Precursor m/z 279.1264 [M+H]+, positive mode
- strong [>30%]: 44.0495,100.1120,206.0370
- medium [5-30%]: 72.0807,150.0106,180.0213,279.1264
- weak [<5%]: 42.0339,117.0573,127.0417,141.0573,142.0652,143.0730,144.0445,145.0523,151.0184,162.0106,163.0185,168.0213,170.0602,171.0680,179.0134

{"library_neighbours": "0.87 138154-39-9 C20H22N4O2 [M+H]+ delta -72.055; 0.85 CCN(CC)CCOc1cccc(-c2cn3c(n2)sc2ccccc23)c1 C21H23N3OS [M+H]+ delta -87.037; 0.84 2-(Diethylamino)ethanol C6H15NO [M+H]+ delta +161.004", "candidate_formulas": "C15H19ClN2O (+1.9 ppm), C12H20ClFN2O2 (-2.2 ppm), C14H19N2O2P (+2.5 ppm); 12 CHNOPSFCl formulas within 5 ppm", "formula": "C15H19ClN2O", "smiles": "CCN(CC)CCOc1ccc(Cl)c2cccnc12", "instrument": "Orbitrap ID-X, MSn scans merged into one pseudo-MS2", "collision_energy": "stepped or merged NCE 15/20/30/40/60"}
